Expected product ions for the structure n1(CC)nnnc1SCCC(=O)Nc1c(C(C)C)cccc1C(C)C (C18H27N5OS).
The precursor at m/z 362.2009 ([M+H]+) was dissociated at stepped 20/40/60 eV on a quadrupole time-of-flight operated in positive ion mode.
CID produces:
MZ=94.066, height=18.9
MZ=106.066, height=11.0
MZ=120.081, height=2.3
MZ=130.066, height=4.6, ann=C9H8N+
MZ=134.097, height=2.2, ann=C9H12N+
MZ=144.081, height=2.8, ann=C10H10N+
MZ=148.077, height=93.6
MZ=185.050, height=7.1, ann=C6H9N4OS+
MZ=186.128, height=2.4, ann=C13H16N+
MZ=190.124, height=59.2, ann=C12H16NO+
MZ=214.160, height=2.6, ann=C15H20N+
MZ=232.171, height=100.0, ann=C15H22NO+
MZ=264.142, height=2.5, ann=C15H22NOS+
MZ=362.202, height=2.7, ann=C18H28N5OS+
Collision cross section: 189.7
